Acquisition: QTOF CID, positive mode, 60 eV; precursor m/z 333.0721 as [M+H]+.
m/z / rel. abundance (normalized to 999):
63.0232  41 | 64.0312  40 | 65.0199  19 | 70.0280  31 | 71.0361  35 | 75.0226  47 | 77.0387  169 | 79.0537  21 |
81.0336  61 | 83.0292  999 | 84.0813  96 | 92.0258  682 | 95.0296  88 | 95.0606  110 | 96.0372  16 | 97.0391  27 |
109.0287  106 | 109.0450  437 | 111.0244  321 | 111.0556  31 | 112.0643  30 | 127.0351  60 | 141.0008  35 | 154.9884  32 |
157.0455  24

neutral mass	332.0642
precursor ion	C13H15F2N2O4S+
fragments	127.0351 C7H5F2+, 109.0450 C7H6F+, 95.0606 C5H7N2+, 92.0258 C6H4O+, 81.0336 C5H5O+, 77.0387 C6H5+, 75.0226 C6H3+, 63.0232 C5H3+
diagnostic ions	77.0387 = phenyl
formula	C13H14F2N2O4S
rdbe	7
groups	sulfonamide, benzene ring
smiles	Cc1noc(NS(=O)(=O)c2ccc(OCC(F)F)cc2)c1C
